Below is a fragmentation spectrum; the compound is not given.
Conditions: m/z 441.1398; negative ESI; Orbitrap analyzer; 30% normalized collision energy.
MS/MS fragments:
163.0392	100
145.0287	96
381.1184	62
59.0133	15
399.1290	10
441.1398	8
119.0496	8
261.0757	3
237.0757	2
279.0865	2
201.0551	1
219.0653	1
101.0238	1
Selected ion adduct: [M-H]-. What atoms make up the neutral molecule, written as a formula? C20H26O11. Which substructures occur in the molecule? ester, phenol, alcohol, glycoside, benzene ring. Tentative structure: CC(=O)OCC(COC1OC(CO)C(O)C(O)C1O)OC(=O)C=Cc1ccc(O)cc1. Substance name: Regaloside I.
